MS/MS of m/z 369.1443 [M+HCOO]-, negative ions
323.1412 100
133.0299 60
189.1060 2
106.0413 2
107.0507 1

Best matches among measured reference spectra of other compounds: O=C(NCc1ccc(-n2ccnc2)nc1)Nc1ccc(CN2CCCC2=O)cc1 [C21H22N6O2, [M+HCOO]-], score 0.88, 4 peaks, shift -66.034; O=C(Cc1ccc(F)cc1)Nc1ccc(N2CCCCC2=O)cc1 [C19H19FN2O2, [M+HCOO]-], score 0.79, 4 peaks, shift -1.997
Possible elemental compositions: C19H20N2O3 (-4.0 ppm), C15H16N8O (+4.3 ppm), C13H26Cl2N4O (-7.0 ppm), C10H16F4N8 (+8.3 ppm), C14H20N4O5 (+8.4 ppm); 42 CHNOPSFCl formulas within 10 ppm
Formula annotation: C19H20N2O3
Which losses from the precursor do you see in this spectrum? CH2O2 (formic acid from the adduct) to 323.1412
From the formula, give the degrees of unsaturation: 11
Translate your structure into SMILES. Cc1ccccc1C1C(=O)NCCN1C(=O)Cc1cccc(O)c1
Instrument: Bruker timsTOF Pro 2
Energy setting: stepped 20/40/60 eV
CCS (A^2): 185.6
